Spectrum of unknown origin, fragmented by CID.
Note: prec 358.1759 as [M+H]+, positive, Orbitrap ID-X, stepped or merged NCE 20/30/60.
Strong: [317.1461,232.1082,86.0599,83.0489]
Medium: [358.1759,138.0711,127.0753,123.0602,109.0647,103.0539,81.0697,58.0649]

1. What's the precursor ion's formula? C19H24N3O4+
2. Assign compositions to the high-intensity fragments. 232.1082 C12H14N3O2+, 86.0599 C4H8NO+, 83.0489 C5H7O+
3. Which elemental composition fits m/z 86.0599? C4H8NO+
4. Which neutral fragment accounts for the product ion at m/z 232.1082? C7H10O2
5. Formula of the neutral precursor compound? C19H23N3O4
6. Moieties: amide; benzene ring; morpholine
7. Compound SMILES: O1CCN(C(=O)CCC2CCOC2)C(c2noc(-c3ccccc3)n2)C1
